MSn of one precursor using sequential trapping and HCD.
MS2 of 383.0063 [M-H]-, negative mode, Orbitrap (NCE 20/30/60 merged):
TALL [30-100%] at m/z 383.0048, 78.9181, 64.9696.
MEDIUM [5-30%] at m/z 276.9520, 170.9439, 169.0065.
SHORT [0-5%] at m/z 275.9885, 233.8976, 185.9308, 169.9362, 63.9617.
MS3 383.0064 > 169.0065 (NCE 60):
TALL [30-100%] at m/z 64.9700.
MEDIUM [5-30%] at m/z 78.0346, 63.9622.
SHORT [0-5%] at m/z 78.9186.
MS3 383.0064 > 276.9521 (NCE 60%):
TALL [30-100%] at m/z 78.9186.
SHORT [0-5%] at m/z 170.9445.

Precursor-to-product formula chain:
C15H16BrN2O3S- -(C9H11BrO)-> C6H5N2O2S-
1. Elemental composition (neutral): C15H17BrN2O3S
2. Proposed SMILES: CCCOc1cc(S(=O)(=O)NCc2ccncc2)ccc1Br
